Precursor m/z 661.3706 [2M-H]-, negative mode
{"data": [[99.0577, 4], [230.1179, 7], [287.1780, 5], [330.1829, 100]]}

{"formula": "C18H25N3O3", "smiles": "CCc1ccc(O)c(C(=O)N2CCC(N3CCCNC3=O)CC2)c1", "name": "1-[1-(5-ethyl-2-hydroxybenzoyl)piperidin-4-yl]-1,3-diazinan-2-one", "instrument": "Bruker timsTOF Pro 2", "collision_energy": "60 eV", "ccs": "257.9"}
